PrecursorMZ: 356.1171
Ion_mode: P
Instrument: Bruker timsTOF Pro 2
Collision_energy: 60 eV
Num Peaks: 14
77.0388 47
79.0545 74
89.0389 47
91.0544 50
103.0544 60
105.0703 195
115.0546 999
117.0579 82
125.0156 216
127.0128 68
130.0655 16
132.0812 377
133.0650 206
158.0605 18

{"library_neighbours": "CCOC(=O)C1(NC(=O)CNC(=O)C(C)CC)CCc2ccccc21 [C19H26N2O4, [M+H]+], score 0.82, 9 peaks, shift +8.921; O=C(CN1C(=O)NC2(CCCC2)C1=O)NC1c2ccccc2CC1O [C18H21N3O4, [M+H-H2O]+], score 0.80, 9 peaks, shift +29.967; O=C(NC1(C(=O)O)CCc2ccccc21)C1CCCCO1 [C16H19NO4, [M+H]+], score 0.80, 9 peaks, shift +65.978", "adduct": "[M+H-H2O]+", "neutral_mass": "373.1193", "formula": "C19H20ClN3O3", "diagnostic_ions": "125.0156 = chlorobenzyl; 91.0544 = benzyl/tropylium; 77.0388 = phenyl", "smiles": "O=C(CNC(=O)NCc1ccc(Cl)cc1)NC1c2ccccc2CC1O"}
